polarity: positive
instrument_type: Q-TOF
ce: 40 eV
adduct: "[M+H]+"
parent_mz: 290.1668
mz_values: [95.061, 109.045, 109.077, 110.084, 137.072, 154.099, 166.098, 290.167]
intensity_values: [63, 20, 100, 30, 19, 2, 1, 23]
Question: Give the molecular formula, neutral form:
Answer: C16H20FN3O
Question: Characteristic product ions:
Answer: 109.045 = fluorobenzyl
Question: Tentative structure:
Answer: C(NC(=O)CCc1cncn1C)C(C)c1ccc(F)cc1
Question: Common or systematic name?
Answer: N-[2-(4-fluorophenyl)propyl]-3-(1-methyl-1H-imidazol-5-yl)propanamide
